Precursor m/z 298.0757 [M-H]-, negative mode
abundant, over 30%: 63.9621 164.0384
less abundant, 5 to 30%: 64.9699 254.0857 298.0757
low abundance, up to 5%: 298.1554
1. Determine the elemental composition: C13H17NO5S
2. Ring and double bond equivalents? 6
3. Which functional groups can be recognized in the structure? carboxylic acid; sulfonamide; benzene ring; morpholine
4. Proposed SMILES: Cc1c(C(=O)O)cccc1S(=O)(=O)N1CCOC(C)C1
5. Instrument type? Orbitrap ID-X
6. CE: merged NCE 20/30/60
